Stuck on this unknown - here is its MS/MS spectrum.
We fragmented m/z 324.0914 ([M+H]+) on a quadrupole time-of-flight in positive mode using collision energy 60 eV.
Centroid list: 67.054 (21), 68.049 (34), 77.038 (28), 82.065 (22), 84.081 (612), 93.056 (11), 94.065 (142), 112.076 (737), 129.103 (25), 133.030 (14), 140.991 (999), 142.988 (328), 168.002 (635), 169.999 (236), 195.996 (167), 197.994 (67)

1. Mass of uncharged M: 323.0837
2. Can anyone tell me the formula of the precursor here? C15H16ClFN3O2+
3. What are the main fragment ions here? 168.002 C8H4ClFN+; 112.076 C6H10NO+; 84.081 C5H10N+
4. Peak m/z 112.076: C6H10NO+
5. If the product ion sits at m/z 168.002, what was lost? C7H12N2O2
6. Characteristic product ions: 84.081 = tetrahydropyridinium (piperidine type), 77.038 = phenyl
7. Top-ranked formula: C15H15ClFN3O2
8. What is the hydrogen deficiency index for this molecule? 9
9. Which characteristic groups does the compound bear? amide; benzene ring; indole; piperidine; aryl fluoride; aryl chloride
10. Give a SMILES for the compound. C(N)(=O)C1CCN(C(=O)c2[nH]c3ccc(F)cc3c2Cl)CC1
